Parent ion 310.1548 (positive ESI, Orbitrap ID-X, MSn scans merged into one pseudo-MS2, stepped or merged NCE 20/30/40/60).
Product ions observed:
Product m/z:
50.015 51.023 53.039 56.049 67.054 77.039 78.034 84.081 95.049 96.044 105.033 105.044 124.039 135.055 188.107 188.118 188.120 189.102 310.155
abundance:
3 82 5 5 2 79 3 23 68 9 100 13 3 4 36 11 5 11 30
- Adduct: [M+H]+
- Candidate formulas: C18H19N3O2 (-0.7 ppm), C12H25Cl2N5 (-3.8 ppm), C11H16FN9O (+4.3 ppm), C15H20FN3O3 (-4.4 ppm); 14 CHNOPSFCl formulas within 5 ppm
- Write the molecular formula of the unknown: C18H19N3O2
- What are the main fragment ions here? 188.118 C11H14N3+; 188.107 C12H14NO+; 105.044 C6H5N2+; 105.033 C7H5O+; 95.049 C6H7O+; 84.081 C5H10N+; 77.039 C6H5+; 51.023 C4H3+
- Diagnostic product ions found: 105.033 = benzoyl; 84.081 = tetrahydropyridinium (piperidine type); 77.039 = phenyl
- Structural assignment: O=C(NC1CCCN(C(=O)c2ccccc2)C1)c1ccccn1
